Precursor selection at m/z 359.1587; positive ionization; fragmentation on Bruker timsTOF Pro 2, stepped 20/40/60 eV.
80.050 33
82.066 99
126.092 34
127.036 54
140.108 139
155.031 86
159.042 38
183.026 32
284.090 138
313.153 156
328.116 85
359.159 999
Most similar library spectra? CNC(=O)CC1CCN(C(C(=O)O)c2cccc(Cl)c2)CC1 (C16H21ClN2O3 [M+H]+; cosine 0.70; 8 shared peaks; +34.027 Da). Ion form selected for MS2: [M+H]+. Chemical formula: C17H21F3N2O3. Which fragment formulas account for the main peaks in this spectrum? 313.153 C16H20F3N2O+; 284.090 C14H13F3NO2+; 155.031 C8H5F2O+; 140.108 C8H14NO+; 82.066 C5H8N+. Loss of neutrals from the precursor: CH2O2 (formic acid (or H2O + CO)) to 313.153. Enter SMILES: CNC(=O)CC1CCN(C(C(=O)O)c2ccccc2C(F)(F)F)CC1.
